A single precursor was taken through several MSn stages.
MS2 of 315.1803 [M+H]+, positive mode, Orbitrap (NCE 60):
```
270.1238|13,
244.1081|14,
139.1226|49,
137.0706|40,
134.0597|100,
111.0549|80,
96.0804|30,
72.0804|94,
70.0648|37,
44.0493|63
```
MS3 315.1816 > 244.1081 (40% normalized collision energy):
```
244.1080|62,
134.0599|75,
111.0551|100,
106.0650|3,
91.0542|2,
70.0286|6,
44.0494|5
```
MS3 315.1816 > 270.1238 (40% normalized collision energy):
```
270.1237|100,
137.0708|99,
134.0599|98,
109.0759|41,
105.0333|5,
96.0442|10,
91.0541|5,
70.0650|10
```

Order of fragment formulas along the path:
C17H23N4O2+ -(C4H9N)-> C13H14N3O2+
C17H23N4O2+ -(C2H7N)-> C15H16N3O2+
1. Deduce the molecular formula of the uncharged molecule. C17H22N4O2
2. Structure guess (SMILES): C1CN(c2cc(=O)n(-c3cccc(C)c3)c(=O)[nH]2)CCN1CC
